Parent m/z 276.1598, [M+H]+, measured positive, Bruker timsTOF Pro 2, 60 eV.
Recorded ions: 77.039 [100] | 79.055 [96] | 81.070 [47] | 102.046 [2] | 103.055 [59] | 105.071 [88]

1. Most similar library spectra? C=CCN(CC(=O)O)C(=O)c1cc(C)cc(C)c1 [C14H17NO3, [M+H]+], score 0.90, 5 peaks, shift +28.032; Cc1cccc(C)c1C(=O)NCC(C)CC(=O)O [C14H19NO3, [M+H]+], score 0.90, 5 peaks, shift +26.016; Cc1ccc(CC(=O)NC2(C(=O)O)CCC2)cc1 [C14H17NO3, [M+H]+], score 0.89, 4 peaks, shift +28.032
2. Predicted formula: C16H21NO3
3. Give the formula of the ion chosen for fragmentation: C16H22NO3+
4. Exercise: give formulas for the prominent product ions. 105.071 C8H9+, 103.055 C8H7+, 81.070 C6H9+, 79.055 C6H7+, 77.039 C6H5+
5. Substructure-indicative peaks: 77.039 = phenyl
6. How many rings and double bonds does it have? 7
7. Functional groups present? carboxylic acid, amide, benzene ring
8. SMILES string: O=C(O)C1CCC(C(=O)NCCc2ccccc2)CC1
